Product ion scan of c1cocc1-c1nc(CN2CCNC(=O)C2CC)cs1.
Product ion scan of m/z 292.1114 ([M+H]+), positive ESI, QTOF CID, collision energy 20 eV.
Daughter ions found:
mass/charge,abundance,Ion
113.108,6,C6H13N2+
164.017,80,C8H6NOS+
207.059,15,C10H11N2OS+
221.075,4,C11H13N2OS+
264.117,100,C13H18N3OS+
292.112,12,C14H18N3O2S+
